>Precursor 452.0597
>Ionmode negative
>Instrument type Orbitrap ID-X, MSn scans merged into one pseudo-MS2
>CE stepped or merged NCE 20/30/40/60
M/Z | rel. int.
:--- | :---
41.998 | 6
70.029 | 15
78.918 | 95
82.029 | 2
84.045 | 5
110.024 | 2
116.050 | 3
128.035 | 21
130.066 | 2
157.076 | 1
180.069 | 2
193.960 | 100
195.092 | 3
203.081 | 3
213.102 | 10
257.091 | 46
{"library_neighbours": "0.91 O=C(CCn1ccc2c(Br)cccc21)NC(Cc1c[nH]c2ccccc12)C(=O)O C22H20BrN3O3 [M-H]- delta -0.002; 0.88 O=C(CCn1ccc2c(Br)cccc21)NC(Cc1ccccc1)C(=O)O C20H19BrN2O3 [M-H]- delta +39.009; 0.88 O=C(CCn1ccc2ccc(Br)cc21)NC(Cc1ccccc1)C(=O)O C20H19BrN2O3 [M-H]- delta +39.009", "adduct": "[M-H]-", "formula": "C22H20BrN3O3", "class": "Carboxylic acids and derivatives", "smiles": "C(c1c[nH]c2ccccc12)C(NC(=O)CCn1ccc2ccc(Br)cc21)C(=O)O"}
